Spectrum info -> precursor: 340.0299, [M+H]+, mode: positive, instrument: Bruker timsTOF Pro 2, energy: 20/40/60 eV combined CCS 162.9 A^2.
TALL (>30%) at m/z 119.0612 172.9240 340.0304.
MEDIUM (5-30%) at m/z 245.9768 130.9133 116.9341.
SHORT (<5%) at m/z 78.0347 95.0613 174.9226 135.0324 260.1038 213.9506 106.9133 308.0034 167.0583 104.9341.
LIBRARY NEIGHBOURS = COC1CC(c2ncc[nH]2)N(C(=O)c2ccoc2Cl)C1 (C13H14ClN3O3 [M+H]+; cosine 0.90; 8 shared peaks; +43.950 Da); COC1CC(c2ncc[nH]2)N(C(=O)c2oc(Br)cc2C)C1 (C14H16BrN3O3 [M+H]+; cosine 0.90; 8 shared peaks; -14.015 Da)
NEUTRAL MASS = 339.0219
FORMULA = C13H14BrN3O3
RDBE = 8
SMILES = C1(c2ncc[nH]2)CC(OC)CN1C(=O)c1ccoc1Br
